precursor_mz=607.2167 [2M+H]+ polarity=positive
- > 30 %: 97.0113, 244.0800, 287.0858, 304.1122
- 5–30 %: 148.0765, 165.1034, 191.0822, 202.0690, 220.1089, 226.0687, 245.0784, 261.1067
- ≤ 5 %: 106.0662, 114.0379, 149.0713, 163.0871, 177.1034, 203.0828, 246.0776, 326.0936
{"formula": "C15H17N3O2S", "fragments": "220.1089 C11H14N3O2+; 203.0828 C11H11N2O2+; 191.0822 C10H11N2O2+; 165.1034 C9H13N2O+; 148.0765 C9H10NO+; 97.0113 C5H5S+", "smiles": "CC(=O)Nc1cccc(CNC(=O)NCc2cccs2)c1", "instrument": "Bruker timsTOF Pro 2", "collision_energy": "stepped 20/40/60 eV", "ccs": "231.8"}
